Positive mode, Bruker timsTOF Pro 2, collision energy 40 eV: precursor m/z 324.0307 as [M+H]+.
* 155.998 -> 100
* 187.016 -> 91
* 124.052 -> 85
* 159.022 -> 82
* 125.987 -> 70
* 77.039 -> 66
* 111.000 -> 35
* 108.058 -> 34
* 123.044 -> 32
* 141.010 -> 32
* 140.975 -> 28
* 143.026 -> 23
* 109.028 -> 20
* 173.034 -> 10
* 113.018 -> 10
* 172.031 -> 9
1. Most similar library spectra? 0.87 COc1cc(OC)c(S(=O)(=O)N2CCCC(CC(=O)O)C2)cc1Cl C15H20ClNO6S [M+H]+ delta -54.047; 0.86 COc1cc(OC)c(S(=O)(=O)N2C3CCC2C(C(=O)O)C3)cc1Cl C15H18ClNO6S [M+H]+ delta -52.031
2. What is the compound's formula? C11H14ClNO6S
3. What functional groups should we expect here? carboxylic acid; methoxy; sulfonamide; benzene ring; aryl chloride
4. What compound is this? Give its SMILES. COc1cc(OC)c(S(=O)(=O)N(C)CC(=O)O)cc1Cl
5. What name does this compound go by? 2-(N-methyl-5-chloro-2,4-dimethoxybenzenesulfonamido)acetic acid
